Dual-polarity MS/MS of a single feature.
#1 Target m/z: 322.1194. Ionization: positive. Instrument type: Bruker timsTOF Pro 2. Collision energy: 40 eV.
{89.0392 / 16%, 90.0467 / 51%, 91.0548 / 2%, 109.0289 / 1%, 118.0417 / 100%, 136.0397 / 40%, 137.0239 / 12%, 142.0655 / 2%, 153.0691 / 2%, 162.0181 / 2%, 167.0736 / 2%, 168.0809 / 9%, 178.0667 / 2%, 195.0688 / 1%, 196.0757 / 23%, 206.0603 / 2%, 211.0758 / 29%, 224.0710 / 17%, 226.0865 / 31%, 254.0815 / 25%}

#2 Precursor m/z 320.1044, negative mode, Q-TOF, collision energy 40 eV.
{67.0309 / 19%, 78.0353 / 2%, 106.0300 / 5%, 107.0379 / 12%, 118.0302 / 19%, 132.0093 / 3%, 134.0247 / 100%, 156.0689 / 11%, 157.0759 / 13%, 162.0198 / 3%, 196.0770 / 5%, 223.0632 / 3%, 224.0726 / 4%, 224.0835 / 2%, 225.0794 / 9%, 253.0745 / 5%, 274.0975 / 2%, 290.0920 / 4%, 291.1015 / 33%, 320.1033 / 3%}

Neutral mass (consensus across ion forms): 321.1121 from 322.1194 as [M+H]+; 321.1117 from 320.1044 as [M-H]-
Neutral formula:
C18H15N3O3
Interpreted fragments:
from the [M+H]+ precursor, 254.0815 C15H12NO3+, 226.0865 C14H12NO2+, 196.0757 C13H10NO+, 136.0397 C7H6NO2+, 90.0467 C7H6+
Structure, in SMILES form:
O=C(Nc1ccc2c(c1)OCO2)c1ccc(Cn2ccnc2)cc1
